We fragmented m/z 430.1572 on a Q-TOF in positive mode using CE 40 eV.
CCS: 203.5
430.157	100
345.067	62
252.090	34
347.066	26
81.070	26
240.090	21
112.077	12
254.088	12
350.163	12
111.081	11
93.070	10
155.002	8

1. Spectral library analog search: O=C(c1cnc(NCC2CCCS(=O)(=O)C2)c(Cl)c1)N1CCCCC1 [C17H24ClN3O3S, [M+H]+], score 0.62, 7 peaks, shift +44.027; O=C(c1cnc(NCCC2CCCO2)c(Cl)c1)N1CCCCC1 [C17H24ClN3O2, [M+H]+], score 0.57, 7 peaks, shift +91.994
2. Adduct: [M+H]+
3. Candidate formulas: C12H19F4N9O4 (+0.7 ppm), C12H28ClN9O2S2 (+0.8 ppm), C19H28ClN3O4S (+2.4 ppm), C12H27N7O6S2 (+8.2 ppm), C14H28F4NO7P (-9.4 ppm); 181 CHNOPSFCl formulas within 10 ppm
4. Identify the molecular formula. C19H28ClN3O4S
5. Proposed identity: 3-chloro-N-{[4-(methanesulfonylmethyl)oxan-4-yl]methyl}-5-(piperidine-1-carbonyl)pyridin-2-amine
6. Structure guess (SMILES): CS(=O)(=O)CC1(CNc2ncc(C(=O)N3CCCCC3)cc2Cl)CCOCC1
